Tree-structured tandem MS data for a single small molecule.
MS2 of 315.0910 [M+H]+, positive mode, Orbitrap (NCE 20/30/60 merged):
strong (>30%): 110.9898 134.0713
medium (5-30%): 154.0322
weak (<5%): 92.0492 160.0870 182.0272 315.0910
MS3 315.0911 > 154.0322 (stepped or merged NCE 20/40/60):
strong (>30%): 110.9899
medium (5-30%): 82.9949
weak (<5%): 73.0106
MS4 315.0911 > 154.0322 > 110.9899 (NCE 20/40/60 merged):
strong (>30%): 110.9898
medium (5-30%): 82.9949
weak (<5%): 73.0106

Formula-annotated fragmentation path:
C15H15N4O2S+ -(C8H7N3O)-> C7H8NOS+ -(C2H5N)-> C5H3OS+
Question: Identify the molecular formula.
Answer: C15H14N4O2S
Question: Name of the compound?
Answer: N-(1H-1,3-BENZODIAZOL-2-YL)-2-[(THIOPHEN-3-YL)FORMAMIDO]PROPANAMIDE
Question: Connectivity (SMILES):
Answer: CC(NC(=O)c1ccsc1)C(=O)Nc1nc2ccccc2[nH]1
